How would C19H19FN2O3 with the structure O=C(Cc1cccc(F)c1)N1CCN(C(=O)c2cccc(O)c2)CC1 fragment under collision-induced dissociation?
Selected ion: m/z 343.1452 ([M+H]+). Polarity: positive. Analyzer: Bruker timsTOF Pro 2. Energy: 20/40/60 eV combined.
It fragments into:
121.029 999
93.035 237
109.046 185 C7H6F+
343.146 160 C19H20FN2O3+
207.114 125
CCS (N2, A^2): 251.1
